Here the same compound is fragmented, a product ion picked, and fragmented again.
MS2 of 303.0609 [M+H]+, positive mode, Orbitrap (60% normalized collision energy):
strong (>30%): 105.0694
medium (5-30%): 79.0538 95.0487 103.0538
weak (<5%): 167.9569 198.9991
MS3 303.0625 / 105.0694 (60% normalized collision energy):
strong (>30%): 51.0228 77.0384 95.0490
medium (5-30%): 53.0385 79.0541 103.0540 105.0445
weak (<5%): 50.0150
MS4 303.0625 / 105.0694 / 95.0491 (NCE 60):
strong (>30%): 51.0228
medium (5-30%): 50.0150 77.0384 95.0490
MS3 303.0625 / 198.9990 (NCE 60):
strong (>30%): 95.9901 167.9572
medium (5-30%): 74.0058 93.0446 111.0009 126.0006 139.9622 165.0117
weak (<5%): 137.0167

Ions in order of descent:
C15H15N2OS2+, minus C7H6N2OS2 gives C8H9+
C15H15N2OS2+, minus C8H8 gives C7H7N2OS2+
Formula	C15H14N2OS2
Smiles	Cn1c(SCCc2ccccc2)nc2ccsc2c1=O
